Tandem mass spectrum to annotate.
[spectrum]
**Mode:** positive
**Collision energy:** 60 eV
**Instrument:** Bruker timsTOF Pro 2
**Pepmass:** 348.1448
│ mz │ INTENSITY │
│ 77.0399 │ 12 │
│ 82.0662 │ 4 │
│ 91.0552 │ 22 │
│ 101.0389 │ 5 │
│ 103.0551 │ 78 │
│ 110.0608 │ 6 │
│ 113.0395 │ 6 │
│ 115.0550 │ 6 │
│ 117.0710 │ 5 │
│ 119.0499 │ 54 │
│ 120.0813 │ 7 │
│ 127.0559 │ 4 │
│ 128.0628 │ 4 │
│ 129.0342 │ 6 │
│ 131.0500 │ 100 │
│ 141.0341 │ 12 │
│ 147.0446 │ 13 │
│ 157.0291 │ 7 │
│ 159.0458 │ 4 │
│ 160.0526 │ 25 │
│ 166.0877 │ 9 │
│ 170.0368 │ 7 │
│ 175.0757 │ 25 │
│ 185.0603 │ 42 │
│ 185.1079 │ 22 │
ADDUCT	[M+H]+
FORMULA	C18H21NO6
SMILES	c1(C2CC2C(=O)N2CCC(O)(C(=O)O)CC2)ccc2c(c1)OCCO2
NAME	1-[2-(2,3-dihydro-1,4-benzodioxin-6-yl)cyclopropanecarbonyl]-4-hydroxypiperidine-4-carboxylic acid
